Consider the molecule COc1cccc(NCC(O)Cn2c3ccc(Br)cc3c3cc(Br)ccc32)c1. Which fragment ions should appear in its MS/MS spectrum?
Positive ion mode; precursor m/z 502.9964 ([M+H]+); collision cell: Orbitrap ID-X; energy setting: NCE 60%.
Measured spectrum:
108.0570	8
131.0730	7
135.1170	9
136.0757	100
147.0680	9
148.0758	14
152.0707	6
162.0915	11
204.0812	9
256.9837	42
281.9918	11
335.9021	24
